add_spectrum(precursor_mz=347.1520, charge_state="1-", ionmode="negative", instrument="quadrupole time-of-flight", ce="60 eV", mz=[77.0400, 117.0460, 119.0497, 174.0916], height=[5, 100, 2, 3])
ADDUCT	[M-H]-
FORMULA	C20H20N4O2
RDBE	13
SMILES	O=C(NC1CCN(C(=O)c2cnc3ccccn23)CC1)c1ccccc1
